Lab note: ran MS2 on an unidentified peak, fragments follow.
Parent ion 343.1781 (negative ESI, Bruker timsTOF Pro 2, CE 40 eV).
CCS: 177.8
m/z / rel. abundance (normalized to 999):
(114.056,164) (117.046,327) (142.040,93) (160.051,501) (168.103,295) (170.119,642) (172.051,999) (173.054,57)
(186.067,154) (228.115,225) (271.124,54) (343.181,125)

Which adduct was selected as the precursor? [M-H]-. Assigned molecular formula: C18H24N4O3. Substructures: amide; alcohol; benzene ring; piperidine; pyrazole. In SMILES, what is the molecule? CCC(CO)NC(=O)C1CCCN(C(=O)c2ccc3[nH]ncc3c2)C1. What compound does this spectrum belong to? N-[(2S)-1-hydroxybutan-2-yl]-1-(1H-indazole-5-carbonyl)piperidine-3-carboxamide.
